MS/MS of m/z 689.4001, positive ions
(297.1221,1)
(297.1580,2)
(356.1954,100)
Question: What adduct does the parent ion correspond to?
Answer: [2M+Na]+
Question: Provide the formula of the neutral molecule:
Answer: C18H27N3O3
Question: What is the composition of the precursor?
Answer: C36H54N6NaO6+
Question: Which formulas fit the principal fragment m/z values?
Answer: 356.1954 C18H27N3NaO3+
Question: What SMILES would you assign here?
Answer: CCOc1ccccc1C(CC(=O)N1CCC(CN)C1)NC(C)=O
Question: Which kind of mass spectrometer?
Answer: Bruker timsTOF Pro 2
Question: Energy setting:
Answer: 60 eV
Question: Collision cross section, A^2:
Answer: 271.4
